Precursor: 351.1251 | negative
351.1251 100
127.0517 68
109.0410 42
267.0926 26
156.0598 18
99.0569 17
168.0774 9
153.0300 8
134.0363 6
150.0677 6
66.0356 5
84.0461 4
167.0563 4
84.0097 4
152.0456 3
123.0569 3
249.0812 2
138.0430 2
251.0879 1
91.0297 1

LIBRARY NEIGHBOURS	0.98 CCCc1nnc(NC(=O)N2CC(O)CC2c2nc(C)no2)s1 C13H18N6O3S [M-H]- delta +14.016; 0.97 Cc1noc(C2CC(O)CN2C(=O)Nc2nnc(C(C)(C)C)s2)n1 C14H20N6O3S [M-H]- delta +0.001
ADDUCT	[M-H]-
CANDIDATE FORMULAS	C11H21FN6O4S (-1.5 ppm), C14H20N6O3S (+1.8 ppm), C22H21FOS (+7.6 ppm), C15H25ClO7 (+9.9 ppm); 85 CHNOPSFCl formulas within 10 ppm
FORMULA	C14H20N6O3S
SMILES	Cc1noc(C2CC(O)CN2C(=O)Nc2nnc(CC(C)C)s2)n1
INSTRUMENT	Bruker timsTOF Pro 2
COLLISION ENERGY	stepped 20/40/60 eV
CCS	191.8
